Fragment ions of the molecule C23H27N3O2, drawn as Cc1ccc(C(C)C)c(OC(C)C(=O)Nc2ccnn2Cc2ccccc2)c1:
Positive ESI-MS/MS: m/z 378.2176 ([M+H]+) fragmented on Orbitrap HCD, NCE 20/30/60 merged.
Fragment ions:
84.055=11  91.054=100  174.103=14  177.127=9  228.113=11  267.174=7  360.207=11  378.217=16
